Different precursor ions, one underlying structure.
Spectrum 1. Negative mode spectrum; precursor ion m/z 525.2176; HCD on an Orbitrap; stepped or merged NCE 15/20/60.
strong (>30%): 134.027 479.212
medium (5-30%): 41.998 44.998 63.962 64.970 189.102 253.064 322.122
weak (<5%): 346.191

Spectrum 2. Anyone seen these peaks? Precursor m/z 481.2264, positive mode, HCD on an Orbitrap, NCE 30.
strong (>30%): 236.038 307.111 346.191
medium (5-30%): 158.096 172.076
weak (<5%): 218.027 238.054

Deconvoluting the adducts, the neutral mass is 480.2194 from 525.2176 as [M+HCOO]-; 480.2191 from 481.2264 as [M+H]+.
FORMULA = C26H32N4O3S
FRAGMENTS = from the [M+HCOO]- precursor, 479.212 C26H31N4O3S-, 322.122 C15H20N3O3S-, 64.970 HO2S-, 63.962 O2S-, 41.998 CNO-
NAME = N-[2-(5-METHYL-1H-INDOL-3-YL)ETHYL]-4-(PYRROLIDIN-1-YL)-3-(PYRROLIDINE-1-SULFONYL)BENZAMIDE
SMILES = Cc1ccc2[nH]cc(CCNC(=O)c3ccc(N4CCCC4)c(S(=O)(=O)N4CCCC4)c3)c2c1
